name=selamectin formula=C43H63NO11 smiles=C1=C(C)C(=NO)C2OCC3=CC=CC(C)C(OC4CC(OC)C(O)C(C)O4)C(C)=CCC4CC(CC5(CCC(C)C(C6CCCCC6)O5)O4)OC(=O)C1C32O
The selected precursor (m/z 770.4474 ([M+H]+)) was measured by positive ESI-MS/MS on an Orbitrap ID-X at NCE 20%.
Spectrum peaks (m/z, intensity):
strong (>30%): 113.0592 [C6H9O2+] 145.0855 [C7H13O3+] 151.0750 [C9H11O2+] 203.1790 221.1897 276.1226 333.2420
medium (5-30%): 69.0331 [C4H5O+] 137.0955 [C9H13O+] 161.1319 [C12H17+] 217.1582 294.1331
